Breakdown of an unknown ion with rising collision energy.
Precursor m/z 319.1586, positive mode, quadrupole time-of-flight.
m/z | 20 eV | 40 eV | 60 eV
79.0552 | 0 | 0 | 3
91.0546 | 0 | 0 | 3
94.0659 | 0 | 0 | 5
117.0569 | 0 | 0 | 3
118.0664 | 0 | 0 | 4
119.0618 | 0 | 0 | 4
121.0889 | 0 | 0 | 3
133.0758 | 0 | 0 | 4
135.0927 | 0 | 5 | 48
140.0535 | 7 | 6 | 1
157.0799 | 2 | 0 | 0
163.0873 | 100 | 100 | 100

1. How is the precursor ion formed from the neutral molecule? [M+H]+
2. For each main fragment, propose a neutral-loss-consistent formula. 163.0873 C9H11N2O+, 135.0927 C8H11N2+
3. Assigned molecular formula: C16H22N4OS
4. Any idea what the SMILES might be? CCC(NC(=O)Nc1c(C)cc(C)nc1C)c1nc(C)cs1
